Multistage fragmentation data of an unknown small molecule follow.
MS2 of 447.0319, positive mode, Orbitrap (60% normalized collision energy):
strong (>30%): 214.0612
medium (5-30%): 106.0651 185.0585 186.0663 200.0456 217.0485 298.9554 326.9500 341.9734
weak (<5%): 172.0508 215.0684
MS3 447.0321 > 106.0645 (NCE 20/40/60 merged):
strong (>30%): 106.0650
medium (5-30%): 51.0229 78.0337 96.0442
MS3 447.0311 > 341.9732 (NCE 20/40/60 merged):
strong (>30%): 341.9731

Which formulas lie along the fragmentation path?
C18H16IN4O2+ -(C11H8IN3O2)-> C7H8N+
C18H16IN4O2+ -(C7H7N)-> C11H9IN3O2+
In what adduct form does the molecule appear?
[M+H]+
Formula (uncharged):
C18H15IN4O2
Elucidated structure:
COc1cc2c(cc1I)ncc1[nH]c(=O)n(C(C)c3ccccn3)c12
